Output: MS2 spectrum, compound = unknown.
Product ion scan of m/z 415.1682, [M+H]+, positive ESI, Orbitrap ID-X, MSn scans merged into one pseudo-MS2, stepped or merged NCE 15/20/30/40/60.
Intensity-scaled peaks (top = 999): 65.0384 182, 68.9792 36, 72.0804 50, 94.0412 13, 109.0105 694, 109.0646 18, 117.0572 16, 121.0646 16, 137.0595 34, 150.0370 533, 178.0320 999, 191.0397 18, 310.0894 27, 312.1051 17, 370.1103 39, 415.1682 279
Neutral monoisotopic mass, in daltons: 414.1613. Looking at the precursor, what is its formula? C22H27N2O4S+. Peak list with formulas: 178.0320 C9H8NOS+; 150.0370 C8H8NS+; 109.0105 C6H5S+. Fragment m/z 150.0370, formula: C8H8NS+. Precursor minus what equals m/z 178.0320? C13H19NO3. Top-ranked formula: C22H26N2O4S. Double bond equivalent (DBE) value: 11. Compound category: Organoheterocyclic compounds / Benzothiazepines. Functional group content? ester; lactam; methoxy; tertiary amine; thioether; benzene ring. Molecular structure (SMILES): COc1ccc(C2Sc3ccccc3N(CCN(C)C)C(=O)C2OC(C)=O)cc1. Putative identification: diltiazem.
